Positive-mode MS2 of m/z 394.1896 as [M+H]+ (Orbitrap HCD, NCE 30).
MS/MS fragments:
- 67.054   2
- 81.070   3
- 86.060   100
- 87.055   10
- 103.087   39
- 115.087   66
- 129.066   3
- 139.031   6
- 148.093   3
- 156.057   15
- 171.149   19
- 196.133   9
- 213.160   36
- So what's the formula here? C20H28ClN3O3
- Give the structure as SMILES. O1CCC2(CC1)CCN(C(=O)NCCc1ccc(Cl)cc1)CCN2C(C)=O
